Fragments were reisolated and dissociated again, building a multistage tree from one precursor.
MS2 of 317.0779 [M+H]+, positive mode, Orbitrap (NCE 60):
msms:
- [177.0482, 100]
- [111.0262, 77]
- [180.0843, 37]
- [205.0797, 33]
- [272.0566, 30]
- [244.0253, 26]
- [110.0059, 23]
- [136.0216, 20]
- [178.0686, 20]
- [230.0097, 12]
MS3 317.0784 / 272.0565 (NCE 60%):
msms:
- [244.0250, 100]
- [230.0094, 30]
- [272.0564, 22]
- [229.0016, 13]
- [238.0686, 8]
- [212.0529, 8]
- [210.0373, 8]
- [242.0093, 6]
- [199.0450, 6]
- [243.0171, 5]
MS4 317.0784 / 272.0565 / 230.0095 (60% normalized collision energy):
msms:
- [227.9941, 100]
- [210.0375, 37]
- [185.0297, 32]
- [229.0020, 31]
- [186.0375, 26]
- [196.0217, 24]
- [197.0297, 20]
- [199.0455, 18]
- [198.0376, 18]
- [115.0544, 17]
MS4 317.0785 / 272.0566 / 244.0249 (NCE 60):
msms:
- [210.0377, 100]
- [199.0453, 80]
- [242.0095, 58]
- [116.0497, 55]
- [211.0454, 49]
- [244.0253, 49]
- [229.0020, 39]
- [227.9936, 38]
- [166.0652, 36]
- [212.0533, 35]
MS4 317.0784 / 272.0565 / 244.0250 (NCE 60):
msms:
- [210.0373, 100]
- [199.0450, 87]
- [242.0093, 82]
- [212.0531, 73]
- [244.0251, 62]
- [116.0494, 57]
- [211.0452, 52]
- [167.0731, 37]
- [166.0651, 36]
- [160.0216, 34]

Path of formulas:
C16H17N2OS2+, minus CH3NO gives C15H14NS2+, minus C3H6 gives C12H8NS2+
C16H17N2OS2+, minus CH3NO gives C15H14NS2+, minus C2H4 gives C13H10NS2+
C16H17N2OS2+, minus CH3NO gives C15H14NS2+, minus C2H4 gives C13H10NS2+
1. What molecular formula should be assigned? C16H16N2OS2
2. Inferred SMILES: c12c(sc3c1C(c1cccs1)=NC(C)C(=O)N3)CCCC2
